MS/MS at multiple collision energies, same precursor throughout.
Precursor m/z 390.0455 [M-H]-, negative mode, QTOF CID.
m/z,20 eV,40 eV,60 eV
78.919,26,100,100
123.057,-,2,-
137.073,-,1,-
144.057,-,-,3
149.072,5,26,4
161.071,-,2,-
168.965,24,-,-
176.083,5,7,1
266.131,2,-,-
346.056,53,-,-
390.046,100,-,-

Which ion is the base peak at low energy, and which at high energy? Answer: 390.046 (C17H17BrN3O3-) and 78.919 (Br-), respectively.
FRAGMENTS	346.056 C16H17BrN3O-, 168.965 C7H6Br-, 149.072 C8H9N2O-, 78.919 Br-
FORMULA	C17H18BrN3O3
SMILES	COCc1ncc2c(n1)CCN(Cc1ccc(C(=O)O)cc1Br)C2
